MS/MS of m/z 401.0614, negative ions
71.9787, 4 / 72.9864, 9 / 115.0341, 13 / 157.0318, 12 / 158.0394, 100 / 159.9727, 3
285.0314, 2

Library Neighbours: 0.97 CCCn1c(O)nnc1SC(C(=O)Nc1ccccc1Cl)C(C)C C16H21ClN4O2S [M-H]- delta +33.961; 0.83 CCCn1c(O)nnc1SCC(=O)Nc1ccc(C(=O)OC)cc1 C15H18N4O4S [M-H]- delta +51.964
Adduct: [M-H]-
Formula: C16H20Cl2N4O2S
Fragments: 158.0394 C5H8N3OS-
Smiles: n1nc(SC(C(=O)Nc2cc(Cl)ccc2Cl)C(C)C)n(CCC)c1O
Instrument: Bruker timsTOF Pro 2
Collision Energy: 40 eV
Ccs: 190.4
